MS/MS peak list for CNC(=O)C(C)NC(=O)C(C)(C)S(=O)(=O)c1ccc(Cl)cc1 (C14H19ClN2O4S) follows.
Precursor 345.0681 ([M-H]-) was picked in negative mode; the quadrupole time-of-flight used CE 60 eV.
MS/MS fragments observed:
MAJOR | 111.0010 [C6H4Cl-]
MODERATE | 174.9626 [C6H4ClO2S-] 126.9953 126.0113 112.0273 [C4H4N2O2-] 107.0178 [C3H7O2S-] 63.9632 [O2S-]
MINOR | 152.0260 127.0507 [C5H7N2O2-]
